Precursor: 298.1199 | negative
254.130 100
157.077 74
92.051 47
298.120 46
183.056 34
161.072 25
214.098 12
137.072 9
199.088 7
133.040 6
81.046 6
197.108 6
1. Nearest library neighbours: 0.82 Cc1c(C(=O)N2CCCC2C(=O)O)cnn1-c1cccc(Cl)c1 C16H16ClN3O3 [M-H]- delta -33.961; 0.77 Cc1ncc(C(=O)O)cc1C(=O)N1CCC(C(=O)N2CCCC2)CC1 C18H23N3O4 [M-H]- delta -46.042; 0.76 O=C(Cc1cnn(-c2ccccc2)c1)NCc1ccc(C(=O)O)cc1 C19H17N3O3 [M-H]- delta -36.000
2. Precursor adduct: [M-H]-
3. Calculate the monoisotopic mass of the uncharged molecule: 299.1270
4. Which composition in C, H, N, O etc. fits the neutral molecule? C16H17N3O3
5. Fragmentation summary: 254.130 C15H16N3O-, 214.098 C12H12N3O-, 183.056 C11H7N2O-, 161.072 C9H9N2O-, 157.077 C10H9N2-
6. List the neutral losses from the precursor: CO2 (carbon dioxide) to 254.130
7. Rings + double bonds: 10
8. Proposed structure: Cc1c(C(=O)N(CC(=O)O)C2CC2)cnn1-c1ccccc1
9. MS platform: Bruker timsTOF Pro 2
10. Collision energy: 20/40/60 eV combined
11. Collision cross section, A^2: 173.8
